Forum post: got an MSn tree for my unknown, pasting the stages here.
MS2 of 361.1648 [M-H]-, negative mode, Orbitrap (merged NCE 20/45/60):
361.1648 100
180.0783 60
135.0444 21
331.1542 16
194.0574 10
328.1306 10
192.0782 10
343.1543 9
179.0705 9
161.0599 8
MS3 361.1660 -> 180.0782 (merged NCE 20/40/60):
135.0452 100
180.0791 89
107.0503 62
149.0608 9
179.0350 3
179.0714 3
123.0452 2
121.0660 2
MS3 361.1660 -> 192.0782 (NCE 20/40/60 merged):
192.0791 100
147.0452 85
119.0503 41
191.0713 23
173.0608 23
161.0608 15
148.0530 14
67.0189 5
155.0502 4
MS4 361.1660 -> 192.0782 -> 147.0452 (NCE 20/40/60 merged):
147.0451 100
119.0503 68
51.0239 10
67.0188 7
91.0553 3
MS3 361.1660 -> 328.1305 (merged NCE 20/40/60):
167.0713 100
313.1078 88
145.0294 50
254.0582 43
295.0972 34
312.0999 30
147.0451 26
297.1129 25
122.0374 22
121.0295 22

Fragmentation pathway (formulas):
C20H25O6- -(C10H13O3)-> C10H12O3-
C20H25O6- -(C9H13O3)-> C11H12O3- -(C2H5O)-> C9H7O2-
C20H25O6- -(CH5O)-> C19H20O5-
{"formula": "C20H26O6", "name": "Tetrahydrodehydrodiconiferyl alcohol", "smiles": "COc1cc(CC(CO)c2cc(CCCO)cc(OC)c2O)ccc1O"}
